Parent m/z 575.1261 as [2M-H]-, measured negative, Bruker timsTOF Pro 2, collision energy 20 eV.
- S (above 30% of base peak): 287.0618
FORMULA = C13H12N4O2S
